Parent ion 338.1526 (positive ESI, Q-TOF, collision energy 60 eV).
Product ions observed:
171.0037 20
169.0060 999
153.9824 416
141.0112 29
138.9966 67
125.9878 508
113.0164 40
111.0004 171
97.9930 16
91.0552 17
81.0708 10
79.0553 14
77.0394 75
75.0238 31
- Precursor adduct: [M+H]+
- Elemental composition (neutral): C18H24ClNO3
- Which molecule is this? 2-[1-(2-chloro-6-methoxybenzoyl)pyrrolidin-2-yl]cyclohexan-1-ol
- Compound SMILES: COc1cccc(Cl)c1C(=O)N1CCCC1C1CCCCC1O
